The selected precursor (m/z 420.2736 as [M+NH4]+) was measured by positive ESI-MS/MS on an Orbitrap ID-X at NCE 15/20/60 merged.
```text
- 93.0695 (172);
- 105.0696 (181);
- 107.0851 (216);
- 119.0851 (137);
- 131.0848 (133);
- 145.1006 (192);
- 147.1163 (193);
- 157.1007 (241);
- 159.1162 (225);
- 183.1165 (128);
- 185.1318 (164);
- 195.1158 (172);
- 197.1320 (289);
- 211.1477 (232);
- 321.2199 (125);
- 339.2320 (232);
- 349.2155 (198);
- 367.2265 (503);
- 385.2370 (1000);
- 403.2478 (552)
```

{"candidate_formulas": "C24H34O5 (-2.1 ppm), C14H36Cl2N8O (+2.1 ppm), C19H37F3O3S (-4.4 ppm), C15H28F2N10O (-4.4 ppm); 31 CHNOPSFCl formulas within 5 ppm", "formula": "C24H34O5", "fragments": "403.2478 C24H35O5+, 385.2370 C24H33O4+, 367.2265 C24H31O3+, 197.1320 C15H17+, 157.1007 C12H13+", "class": "Bile acids, alcohols and derivatives", "name": "dehydrocholic acid", "smiles": "C12CC(=O)C3(C)C(C(C)CCC(=O)O)CCC3C1C(=O)CC1CC(=O)CCC12C"}
